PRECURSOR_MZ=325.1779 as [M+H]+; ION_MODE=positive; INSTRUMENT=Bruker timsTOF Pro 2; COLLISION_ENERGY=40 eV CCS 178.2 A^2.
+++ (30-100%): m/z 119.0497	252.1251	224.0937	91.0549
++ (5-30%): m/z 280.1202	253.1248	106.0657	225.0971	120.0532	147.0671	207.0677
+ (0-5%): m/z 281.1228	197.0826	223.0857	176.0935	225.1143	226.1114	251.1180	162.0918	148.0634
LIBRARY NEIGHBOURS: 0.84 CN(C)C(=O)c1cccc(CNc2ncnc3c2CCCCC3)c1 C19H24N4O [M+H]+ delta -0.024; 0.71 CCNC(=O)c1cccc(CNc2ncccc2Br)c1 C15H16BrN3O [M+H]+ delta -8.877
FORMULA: C17H20N6O
PRECURSOR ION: C17H21N6O+
SMILES: CCn1cnc2c(NCc3cccc(C(=O)N(C)C)c3)ncnc21
